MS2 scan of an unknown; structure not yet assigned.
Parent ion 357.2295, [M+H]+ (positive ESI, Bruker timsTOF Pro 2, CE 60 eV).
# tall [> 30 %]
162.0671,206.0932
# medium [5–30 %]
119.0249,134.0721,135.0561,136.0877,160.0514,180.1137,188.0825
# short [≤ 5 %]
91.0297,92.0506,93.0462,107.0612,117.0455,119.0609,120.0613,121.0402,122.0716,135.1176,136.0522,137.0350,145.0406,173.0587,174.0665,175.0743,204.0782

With [M+H]+ as the ion type, we get M = 357.2295 - 1.0073 = 356.2222.
Formula: C20H28N4O2, +2.8 ppm, RDBE 9 (one of 34 candidates at 10 ppm).
Reading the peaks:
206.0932 C10H12N3O2+, loss of C10H17N
162.0671 C8H8N3O+, loss of C12H21NO
160.0514 C8H6N3O+, loss of C12H23NO
136.0877 C7H10N3+, loss of C13H19NO2
119.0249 C6H3N2O+, loss of C14H26N2O
Fragmentation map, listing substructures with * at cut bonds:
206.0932 *C(=O)Nc1ccc(N2CCOCC2)nc1
119.0249 *C(=O)Nc1ccc(*)nc1
Solution: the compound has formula C20H28N4O2 and SMILES O=C(Nc1ccc(N2CCOCC2)nc1)NC12CC3CC(CC(C3)C1)C2.
